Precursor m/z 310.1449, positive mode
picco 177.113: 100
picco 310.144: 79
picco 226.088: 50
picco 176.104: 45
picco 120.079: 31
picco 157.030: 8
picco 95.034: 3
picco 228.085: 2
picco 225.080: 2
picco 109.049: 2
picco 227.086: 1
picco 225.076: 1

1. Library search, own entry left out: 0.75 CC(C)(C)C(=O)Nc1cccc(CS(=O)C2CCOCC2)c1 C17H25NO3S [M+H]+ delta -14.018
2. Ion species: [M+Na]+
3. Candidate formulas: C14H25NO3S (+0.6 ppm), C11H24ClF2N3O (-6.7 ppm), C12H24F3NOS (+9.1 ppm), C10H21N7OS (+9.9 ppm); 13 CHNOPSFCl formulas within 10 ppm
4. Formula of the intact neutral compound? C14H25NO3S
5. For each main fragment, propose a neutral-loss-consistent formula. 226.088 C9H17NNaO2S+, 177.113 C9H16NNaO+, 176.104 C9H15NNaO+, 157.030 C5H10NaO2S+, 120.079 C6H11NNa+
6. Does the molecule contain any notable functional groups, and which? amide
7. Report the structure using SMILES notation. CC1OCCC1S(=O)C(C)C(=O)NC1CCCCC1
8. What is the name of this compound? N-cyclohexyl-2-[(2-methyloxolan-3-yl)sulfinyl]propanamide
9. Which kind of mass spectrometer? Bruker timsTOF Pro 2
10. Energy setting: stepped 20/40/60 eV
11. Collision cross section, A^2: 182.5
